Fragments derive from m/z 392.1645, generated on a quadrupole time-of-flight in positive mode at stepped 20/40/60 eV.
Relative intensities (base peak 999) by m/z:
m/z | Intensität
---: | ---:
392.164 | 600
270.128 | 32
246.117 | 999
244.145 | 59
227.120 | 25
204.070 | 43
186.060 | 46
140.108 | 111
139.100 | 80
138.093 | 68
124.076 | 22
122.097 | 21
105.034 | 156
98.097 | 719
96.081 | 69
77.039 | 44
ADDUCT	[M+H]+
FORMULA	C19H25N3O4S
GROUPS	amide; benzene ring
SMILES	CC(C)S(=O)(=O)CC(=O)N1CCCCCC1c1noc(-c2ccccc2)n1
